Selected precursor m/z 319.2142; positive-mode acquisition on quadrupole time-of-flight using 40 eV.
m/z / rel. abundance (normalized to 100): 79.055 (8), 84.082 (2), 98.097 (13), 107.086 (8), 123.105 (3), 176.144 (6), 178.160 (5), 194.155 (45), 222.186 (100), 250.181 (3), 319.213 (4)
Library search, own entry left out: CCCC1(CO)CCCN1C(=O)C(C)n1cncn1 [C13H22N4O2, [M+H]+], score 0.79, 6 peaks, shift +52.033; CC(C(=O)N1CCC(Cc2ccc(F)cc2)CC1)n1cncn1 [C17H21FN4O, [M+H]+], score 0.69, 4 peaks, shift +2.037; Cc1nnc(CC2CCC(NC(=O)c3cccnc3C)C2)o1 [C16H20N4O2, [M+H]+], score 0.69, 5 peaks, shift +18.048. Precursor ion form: [M+H]+. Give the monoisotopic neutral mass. 318.2056. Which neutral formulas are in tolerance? C14H27FN4O3 (+0.6 ppm), C10H26N10S (+2.1 ppm), C17H26N4O2 (+4.2 ppm), C12H26F4N4O (+8.3 ppm), C22H26N2 (-8.4 ppm); 14 CHNOPSFCl formulas within 10 ppm. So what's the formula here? C17H26N4O2. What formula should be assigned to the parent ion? C17H27N4O2+. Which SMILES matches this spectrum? c1ncn(C(C)C(=O)N2CC(C)(C)OC3(CC4CCC3C4)C2)n1.
